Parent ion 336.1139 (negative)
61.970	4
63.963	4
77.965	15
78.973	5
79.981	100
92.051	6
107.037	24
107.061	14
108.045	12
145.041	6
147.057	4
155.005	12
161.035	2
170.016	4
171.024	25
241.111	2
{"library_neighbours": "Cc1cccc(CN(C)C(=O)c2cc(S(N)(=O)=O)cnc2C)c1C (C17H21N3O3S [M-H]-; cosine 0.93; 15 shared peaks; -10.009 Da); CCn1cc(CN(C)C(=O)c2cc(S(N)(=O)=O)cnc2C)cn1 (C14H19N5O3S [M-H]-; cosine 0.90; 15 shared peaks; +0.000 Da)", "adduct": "[M-H]-", "formula": "C14H19N5O3S", "groups": "amide; sulfonamide; pyridine; pyrazole", "smiles": "Cc1ncc(S(N)(=O)=O)cc1C(=O)N(C)Cc1cnn(C)c1C", "instrument": "Bruker timsTOF Pro 2", "collision_energy": "60 eV", "ccs": "172.8"}
